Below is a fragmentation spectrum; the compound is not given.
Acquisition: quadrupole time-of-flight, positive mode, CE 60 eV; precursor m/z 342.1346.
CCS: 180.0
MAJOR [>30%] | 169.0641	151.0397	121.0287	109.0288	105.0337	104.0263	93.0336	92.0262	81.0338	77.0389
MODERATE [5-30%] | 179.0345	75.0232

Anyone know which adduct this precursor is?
[M+H]+
Looking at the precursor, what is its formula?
C19H20NO5+
Fragment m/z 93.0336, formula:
C6H5O+
Are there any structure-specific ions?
105.0337 = benzoyl, 77.0389 = phenyl
What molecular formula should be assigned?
C19H19NO5
Connectivity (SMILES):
O=C(O)COc1cccc(C(=O)N2CCC(Oc3ccccc3)C2)c1
